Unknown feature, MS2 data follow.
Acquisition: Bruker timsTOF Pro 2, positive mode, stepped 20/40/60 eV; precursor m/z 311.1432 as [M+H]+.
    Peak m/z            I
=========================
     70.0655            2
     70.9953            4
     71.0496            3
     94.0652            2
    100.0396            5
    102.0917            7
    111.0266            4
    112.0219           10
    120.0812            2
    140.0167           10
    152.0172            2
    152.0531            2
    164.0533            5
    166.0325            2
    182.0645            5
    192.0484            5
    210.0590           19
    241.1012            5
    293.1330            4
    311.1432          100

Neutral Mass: 310.1351
Precursor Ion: C15H23N2O3S+
Fragments: 241.1012 C11H17N2O2S+; 210.0590 C10H12NO2S+; 140.0167 C6H6NOS+; 112.0219 C5H6NS+; 102.0917 C5H12NO+
Formula: C15H22N2O3S
Rdbe: 6
Groups: amide; methoxy; pyrrolidine; thiazole
Smiles: COC1CCN(C(=O)c2sc(C3CCCOC3)nc2C)C1
Name: 5-[(3R)-3-methoxypyrrolidine-1-carbonyl]-4-methyl-2-(oxan-3-yl)-1,3-thiazole
